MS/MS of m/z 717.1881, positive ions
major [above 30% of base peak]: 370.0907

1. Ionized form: [2M+Na]+
2. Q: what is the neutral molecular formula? C18H18FNO3S
3. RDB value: 10
4. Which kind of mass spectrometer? Bruker timsTOF Pro 2
5. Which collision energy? stepped 20/40/60 eV
6. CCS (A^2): 259.2
